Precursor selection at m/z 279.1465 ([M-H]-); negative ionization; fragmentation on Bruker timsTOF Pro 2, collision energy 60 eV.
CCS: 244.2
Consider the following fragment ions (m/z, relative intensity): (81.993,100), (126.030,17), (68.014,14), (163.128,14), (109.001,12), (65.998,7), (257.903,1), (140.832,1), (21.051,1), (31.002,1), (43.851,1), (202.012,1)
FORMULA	C13H20N4O3
FRAGMENTS	126.030 C4H4N3O2-, 68.014 C3H2NO-
GROUPS	amide, piperidine, pyrimidine
SMILES	CC(C)C1CCN(C(=O)c2[nH]c(=O)[nH]c(=O)c2N)CC1
NAME	5-amino-6-[4-(propan-2-yl)piperidine-1-carbonyl]-1,2,3,4-tetrahydropyrimidine-2,4-dione
